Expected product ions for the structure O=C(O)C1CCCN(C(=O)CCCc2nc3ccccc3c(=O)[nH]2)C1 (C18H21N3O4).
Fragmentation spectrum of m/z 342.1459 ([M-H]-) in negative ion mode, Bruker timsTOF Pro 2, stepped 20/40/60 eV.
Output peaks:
Peak m/z: 128.072 159.056 171.056 213.067 298.156 342.146
Abundance: 187 580 211 278 152 1000
ion: [C6H10NO2-] [C9H7N2O-] [C10H7N2O-] [C12H9N2O2-] [C17H20N3O2-] [C18H20N3O4-]
Ion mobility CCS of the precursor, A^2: 179.1
